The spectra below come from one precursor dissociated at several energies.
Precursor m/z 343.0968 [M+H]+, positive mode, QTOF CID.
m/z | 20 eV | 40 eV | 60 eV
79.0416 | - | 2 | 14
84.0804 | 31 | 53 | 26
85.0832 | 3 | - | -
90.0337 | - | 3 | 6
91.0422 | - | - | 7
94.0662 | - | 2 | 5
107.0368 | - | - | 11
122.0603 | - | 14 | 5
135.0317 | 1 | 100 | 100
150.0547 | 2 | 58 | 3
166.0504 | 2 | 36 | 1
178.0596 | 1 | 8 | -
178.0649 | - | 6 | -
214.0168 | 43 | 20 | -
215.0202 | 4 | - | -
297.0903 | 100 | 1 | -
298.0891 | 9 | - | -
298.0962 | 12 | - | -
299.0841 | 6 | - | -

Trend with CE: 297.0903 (C13H17N2O4S+) dominant early, 135.0317 (C7H5NO2+) dominant late.
- Top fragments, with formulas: 297.0903 C13H17N2O4S+; 214.0168 C8H8NO4S+; 150.0547 C8H8NO2+; 135.0317 C7H5NO2+; 122.0603 C7H8NO+; 107.0368 C6H5NO+; 84.0804 C5H10N+
- Which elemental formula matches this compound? C14H18N2O6S
- Write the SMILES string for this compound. COC(=O)Nc1ccc(S(=O)(=O)N2CCCCC2C(=O)O)cc1
